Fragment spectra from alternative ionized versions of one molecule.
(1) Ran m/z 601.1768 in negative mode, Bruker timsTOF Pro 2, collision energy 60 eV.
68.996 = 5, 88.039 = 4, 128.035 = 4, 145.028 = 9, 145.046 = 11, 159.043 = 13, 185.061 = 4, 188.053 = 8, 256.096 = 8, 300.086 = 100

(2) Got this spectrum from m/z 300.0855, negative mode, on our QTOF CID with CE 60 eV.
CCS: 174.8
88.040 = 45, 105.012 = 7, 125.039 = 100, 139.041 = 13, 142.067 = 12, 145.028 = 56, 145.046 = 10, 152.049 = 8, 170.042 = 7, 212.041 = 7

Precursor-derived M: 301.0920 from 601.1768 as [2M-H]-, 301.0928 from 300.0855 as [M-H]-.
Formula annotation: C14H14F3NO3
Determine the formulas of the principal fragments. from the [2M-H]- precursor, 300.086 C14H13F3NO3-, 256.096 C13H13F3NO-, 145.046 C10H6F-, 88.039 C3H6NO2-, 68.996 CF3-
Resolved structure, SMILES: CC(NC(=O)C1CC1c1ccccc1C(F)(F)F)C(=O)O
